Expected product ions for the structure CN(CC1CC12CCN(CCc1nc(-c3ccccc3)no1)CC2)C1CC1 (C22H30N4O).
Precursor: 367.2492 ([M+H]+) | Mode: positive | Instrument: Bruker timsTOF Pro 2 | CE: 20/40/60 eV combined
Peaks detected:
masses = [94.066, 107.086, 136.113, 145.040, 207.186, 294.161, 296.176, 367.250]
heights = [0.11, 0.10, 1.00, 0.21, 0.24, 0.21, 0.25, 0.29]
Collision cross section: 186.3
